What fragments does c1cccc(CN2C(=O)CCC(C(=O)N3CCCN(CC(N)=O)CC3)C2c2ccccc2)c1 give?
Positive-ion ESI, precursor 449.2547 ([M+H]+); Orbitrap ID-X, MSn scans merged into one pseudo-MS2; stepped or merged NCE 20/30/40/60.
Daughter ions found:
Mz: [226.1551, 196.1121, 158.1287, 113.1073, 113.0709, 91.0541, 70.0651, 65.0385, 63.0229, 58.0651, 56.0495, 51.0229]
intensity: [5, 19, 23, 13, 8, 100, 6, 42, 5, 7, 7, 5]
ann: ["C11H20N3O2+", "C14H14N+", "C7H16N3O+", "C6H13N2+", "C5H9N2O+", "C7H7+", "C4H8N+", "C5H5+", null, "C3H8N+", "C3H6N+", "C4H3+"]
